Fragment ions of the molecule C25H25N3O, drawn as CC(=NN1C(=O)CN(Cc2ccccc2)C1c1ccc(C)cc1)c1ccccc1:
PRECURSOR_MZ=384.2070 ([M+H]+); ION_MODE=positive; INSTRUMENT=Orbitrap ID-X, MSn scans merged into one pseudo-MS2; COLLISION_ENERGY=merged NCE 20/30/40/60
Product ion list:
dominant [30-100%]: 42.0338 [C2H4N+]; 51.0229; 77.0384 [C6H5+]; 91.0541 [C7H7+]; 95.0490; 105.0697 [C8H9+]; 118.0650 [C8H8N+]; 120.0806 [C8H10N+]; 237.1386 [C16H17N2+]. intermediate [5-30%]: 65.0385; 79.0541 [C6H7+]; 105.0446; 119.0602 [C7H7N2+]. minor [0-5%]: 103.0541 [C8H7+]; 109.0647; 384.2073 [C25H26N3O+].
